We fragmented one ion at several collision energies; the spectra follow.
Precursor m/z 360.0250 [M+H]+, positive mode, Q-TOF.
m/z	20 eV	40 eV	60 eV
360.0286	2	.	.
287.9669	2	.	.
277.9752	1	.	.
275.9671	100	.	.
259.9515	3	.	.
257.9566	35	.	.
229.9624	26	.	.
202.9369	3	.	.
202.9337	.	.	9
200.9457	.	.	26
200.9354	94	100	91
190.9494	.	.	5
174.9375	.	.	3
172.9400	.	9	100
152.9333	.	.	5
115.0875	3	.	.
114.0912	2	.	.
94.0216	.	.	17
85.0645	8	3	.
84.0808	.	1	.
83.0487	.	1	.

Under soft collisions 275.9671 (C9H8BrFNO3+) leads; under hard collisions 172.9400 (C6H3BrF+) leads.
{"fragments": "275.9671 C9H8BrFNO3+; 257.9566 C9H6BrFNO2+; 229.9624 C8H6BrFNO+; 200.9354 C7H3BrFO+; 172.9400 C6H3BrF+; 94.0216 C6H3F+", "formula": "C14H15BrFNO4", "smiles": "O=C(O)CN(C(=O)c1cc(Br)ccc1F)C1CCOCC1"}
